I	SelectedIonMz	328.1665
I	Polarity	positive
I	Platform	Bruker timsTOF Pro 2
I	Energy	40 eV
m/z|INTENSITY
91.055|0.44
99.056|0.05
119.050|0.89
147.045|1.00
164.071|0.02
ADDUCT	[M+H]+
NEUTRAL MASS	327.1583
PRECURSOR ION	C18H22N3O3+
FRAGMENTS	147.045 C9H7O2+; 119.050 C8H7O+; 99.056 C4H7N2O+; 91.055 C7H7+
DIAGNOSTIC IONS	91.055 = benzyl/tropylium
FORMULA	C18H21N3O3
RDBE	10
GROUPS	amide; benzene ring; pyrazole
SMILES	Cn1cc(OC2CCCC2NC(=O)c2ccc3c(c2)COC3)cn1
NAME	N-[(1S,2R)-2-[(1-methyl-1H-pyrazol-4-yl)oxy]cyclopentyl]-1,3-dihydro-2-benzofuran-5-carboxamide
